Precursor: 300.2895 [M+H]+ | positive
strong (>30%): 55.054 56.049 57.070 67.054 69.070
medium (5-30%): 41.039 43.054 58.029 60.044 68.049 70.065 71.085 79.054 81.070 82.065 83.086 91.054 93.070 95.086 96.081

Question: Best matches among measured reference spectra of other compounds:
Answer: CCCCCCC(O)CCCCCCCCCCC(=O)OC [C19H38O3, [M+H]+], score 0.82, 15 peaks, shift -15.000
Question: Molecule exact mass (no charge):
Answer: 299.2824
Question: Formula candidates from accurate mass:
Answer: C18H37NO2 (-0.7 ppm)
Question: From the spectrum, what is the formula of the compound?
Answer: C18H37NO2
Question: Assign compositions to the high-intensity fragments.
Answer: 67.054 C5H7+; 56.049 C3H6N+; 55.054 C4H7+
Question: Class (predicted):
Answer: Organic nitrogen compounds > Organonitrogen compounds > Amines
Question: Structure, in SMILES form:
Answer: CCCCCCCCCCCCCC=CC(O)C(N)CO
Question: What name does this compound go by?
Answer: sphingosine
Question: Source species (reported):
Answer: Homo sapiens
Question: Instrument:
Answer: Orbitrap ID-X
Question: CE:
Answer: NCE 60
